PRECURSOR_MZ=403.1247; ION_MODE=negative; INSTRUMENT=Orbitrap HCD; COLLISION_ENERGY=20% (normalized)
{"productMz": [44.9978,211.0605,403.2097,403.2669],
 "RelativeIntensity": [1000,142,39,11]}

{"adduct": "[M+HCOO]-", "neutral_mass": "358.1264", "formula": "C16H22O9", "name": "3,5-Dimethoxy-4-[(alpha-L-rhamnopyranosyl)oxy]benzoic acid methyl ester", "smiles": "COC(=O)c1cc(OC)c(OC2OC(C)C(O)C(O)C2O)c(OC)c1", "reported_from": "Fagraea gracilipes"}
